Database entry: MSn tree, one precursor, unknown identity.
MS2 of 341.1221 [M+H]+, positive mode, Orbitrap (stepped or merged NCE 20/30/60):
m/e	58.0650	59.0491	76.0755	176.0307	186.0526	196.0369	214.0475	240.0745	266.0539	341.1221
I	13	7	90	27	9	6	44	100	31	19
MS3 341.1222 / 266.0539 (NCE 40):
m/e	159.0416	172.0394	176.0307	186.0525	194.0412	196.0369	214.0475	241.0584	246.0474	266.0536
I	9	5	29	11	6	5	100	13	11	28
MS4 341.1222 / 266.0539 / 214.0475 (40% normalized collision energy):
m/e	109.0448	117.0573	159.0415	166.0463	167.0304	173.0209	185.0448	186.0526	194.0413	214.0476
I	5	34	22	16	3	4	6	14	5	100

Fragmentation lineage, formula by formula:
C15H16F3N4O2+, minus C3H9NO gives C12H7F3N3O+, minus C2N2 gives C10H7F3NO+
FORMULA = C15H15F3N4O2
SMILES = c1nc(-c2cccc(C(F)(F)F)c2)cnc1NC(=O)NC(C)CO
